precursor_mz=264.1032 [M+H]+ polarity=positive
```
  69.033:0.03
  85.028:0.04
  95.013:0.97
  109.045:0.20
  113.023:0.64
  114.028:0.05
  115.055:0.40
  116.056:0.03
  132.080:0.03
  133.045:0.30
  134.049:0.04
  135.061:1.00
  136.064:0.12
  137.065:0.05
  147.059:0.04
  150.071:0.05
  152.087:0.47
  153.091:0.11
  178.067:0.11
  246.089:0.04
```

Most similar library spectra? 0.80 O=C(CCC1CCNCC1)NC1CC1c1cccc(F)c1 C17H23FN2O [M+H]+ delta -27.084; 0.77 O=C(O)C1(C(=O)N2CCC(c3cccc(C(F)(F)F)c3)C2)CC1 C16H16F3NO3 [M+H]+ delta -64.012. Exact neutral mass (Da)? 263.0958. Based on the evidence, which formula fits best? C14H14FNO3. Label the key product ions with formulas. 152.087 C9H11FN+, 135.061 C9H8F+, 115.055 C9H7+, 113.023 C5H5O3+, 95.013 C5H3O2+. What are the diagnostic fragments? 109.045 = fluorobenzyl. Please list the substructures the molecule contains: carboxylic acid; amide; benzene ring; aryl fluoride. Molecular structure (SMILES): c1ccc(C2CC2NC(=O)C2(C(=O)O)CC2)cc1F. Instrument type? Bruker timsTOF Pro 2. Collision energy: 40 eV. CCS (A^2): 157.7.
